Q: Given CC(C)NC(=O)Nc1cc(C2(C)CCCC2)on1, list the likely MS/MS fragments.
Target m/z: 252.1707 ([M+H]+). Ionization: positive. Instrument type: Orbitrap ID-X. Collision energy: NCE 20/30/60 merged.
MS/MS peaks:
tall (>30%): m/z 167.1180, 252.1707
medium (5-30%): m/z 55.0540, 57.0446, 83.0853, 95.0853, 193.0973, 210.1239
short (<5%): m/z 60.0808, 67.0539, 79.0540, 81.0696, 91.0539
